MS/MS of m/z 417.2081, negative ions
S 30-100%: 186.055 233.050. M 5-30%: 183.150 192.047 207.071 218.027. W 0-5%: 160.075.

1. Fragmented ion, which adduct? [M-H]-
2. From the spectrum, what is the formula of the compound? C20H30N6O2S
3. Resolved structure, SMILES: CCC1CN(C(=O)Cc2c(C)nc3nc(SC)nn3c2C)C(CC)CN1C(C)=O
4. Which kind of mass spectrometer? Bruker timsTOF Pro 2
5. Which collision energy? 40 eV
6. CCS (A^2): 194.2
